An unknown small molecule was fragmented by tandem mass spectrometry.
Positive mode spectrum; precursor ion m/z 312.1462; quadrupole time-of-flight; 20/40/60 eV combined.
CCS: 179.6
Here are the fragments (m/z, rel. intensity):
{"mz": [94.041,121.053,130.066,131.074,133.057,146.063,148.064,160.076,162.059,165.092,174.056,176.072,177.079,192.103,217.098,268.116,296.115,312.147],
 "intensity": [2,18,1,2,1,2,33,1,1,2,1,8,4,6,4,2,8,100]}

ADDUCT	[M+H]+
NEUTRAL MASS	311.1382
PRECURSOR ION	C16H18N5O2+
FRAGMENTS	296.115 C15H14N5O2+; 148.064 C6H6N5+; 121.053 C5H5N4+
FORMULA	C16H17N5O2
RDBE	11
GROUPS	methoxy, aniline nitrogen, benzene ring
SMILES	COc1cc2c(cc1OC)CN(c1ccc3nncn3n1)CC2
NAME	6,7-dimethoxy-2-{[1,2,4]triazolo[4,3-b]pyridazin-6-yl}-1,2,3,4-tetrahydroisoquinoline
